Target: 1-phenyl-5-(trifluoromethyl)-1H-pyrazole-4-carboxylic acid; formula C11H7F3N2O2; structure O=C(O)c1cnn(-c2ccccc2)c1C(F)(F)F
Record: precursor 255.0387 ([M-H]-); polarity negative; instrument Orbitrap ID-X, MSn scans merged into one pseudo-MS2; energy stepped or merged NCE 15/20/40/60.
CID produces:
S, 30-100%:
64.006 [C3N2-]	68.996 [CF3-]	92.050	141.045 [C9H5N2-]	211.048 [C10H6F3N2-]
M, 5-30%:
65.014 [C3HN2-]	116.050	117.045	184.038
W, 0-5%:
92.995	132.033
